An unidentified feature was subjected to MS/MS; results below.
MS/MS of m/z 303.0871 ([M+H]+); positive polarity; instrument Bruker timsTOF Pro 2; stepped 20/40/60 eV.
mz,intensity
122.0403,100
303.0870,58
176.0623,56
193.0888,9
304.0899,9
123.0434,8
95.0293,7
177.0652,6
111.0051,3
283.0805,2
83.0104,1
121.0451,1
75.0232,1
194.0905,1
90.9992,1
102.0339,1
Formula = C12H10F4N4O
Rdbe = 8
Smiles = O=C(CC(F)(F)F)NCc1nc(-c2ccc(F)cc2)n[nH]1
